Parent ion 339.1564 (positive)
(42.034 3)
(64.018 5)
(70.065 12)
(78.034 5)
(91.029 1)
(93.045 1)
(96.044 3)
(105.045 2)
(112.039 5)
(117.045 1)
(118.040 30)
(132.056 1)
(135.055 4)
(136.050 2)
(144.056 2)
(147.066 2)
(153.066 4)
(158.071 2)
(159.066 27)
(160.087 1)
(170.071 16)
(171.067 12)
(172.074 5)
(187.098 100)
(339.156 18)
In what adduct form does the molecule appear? [M+H]+. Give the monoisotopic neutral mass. 338.1491. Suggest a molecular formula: C17H18N6O2. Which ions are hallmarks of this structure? 70.065 = pyrrolinium (proline/pyrrolidine immonium). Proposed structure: CNC(=O)c1cc(OC2CCN(c3ncnc4[nH]ccc34)C2)ccn1. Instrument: Orbitrap ID-X, MSn scans merged into one pseudo-MS2. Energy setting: merged NCE 20/30/40/60.
